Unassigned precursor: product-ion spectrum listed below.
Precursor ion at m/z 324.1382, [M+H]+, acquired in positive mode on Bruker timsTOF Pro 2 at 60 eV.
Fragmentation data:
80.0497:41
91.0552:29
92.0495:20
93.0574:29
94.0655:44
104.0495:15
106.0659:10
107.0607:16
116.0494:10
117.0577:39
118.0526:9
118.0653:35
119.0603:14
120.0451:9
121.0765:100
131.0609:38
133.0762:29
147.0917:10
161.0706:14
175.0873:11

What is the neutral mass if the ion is [M+H]+? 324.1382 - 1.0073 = 323.1309 Da.
Formula: C15H21N3O3S, +1.7 ppm, RDBE 7 (one of 41 candidates at 10 ppm).
Here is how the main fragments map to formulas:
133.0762 C8H9N2+, loss of C7H13NO3S
131.0609 C8H7N2+, loss of C7H15NO3S
121.0765 C7H9N2+, loss of C8H13NO3S
118.0653 C8H8N+, loss of C7H14N2O3S
117.0577 C8H7N+, loss of C7H15N2O3S
94.0655 C6H8N+, loss of C9H14N2O3S
80.0497 C5H6N+, loss of C10H16N2O3S
Structural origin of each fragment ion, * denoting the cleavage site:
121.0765 *C(c1cccnc1)N(*)C
94.0655 *C(*)c1cccnc1
80.0497 *c1cccnc1
ID: C1C(=O)N(C)C(c2cccnc2)C1NS(=O)(=O)CCC1CC1  FORMULA: C15H21N3O3S
